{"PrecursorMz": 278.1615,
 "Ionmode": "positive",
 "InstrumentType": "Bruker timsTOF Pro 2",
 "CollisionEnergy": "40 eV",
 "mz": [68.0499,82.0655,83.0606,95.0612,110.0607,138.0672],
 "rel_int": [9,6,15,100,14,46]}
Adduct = [M+H]+
Formula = C13H19N5O2
Smiles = O=C(NCc1cnn(C)c1)N(C)Cc1c(C)noc1C
